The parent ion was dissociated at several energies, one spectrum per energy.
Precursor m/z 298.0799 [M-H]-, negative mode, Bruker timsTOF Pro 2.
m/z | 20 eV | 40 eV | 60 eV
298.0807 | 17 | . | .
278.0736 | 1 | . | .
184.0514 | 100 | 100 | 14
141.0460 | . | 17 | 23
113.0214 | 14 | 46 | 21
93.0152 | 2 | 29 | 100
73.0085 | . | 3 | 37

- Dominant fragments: 184.0514 C10H6N3O-, 141.0460 C9H5N2-, 113.0214 C6H3F2-, 73.0085 C6H-
- Molecular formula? C16H11F2N3O
- Resolved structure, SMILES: O=C(Nc1cccc(-c2ncc[nH]2)c1)c1cccc(F)c1F
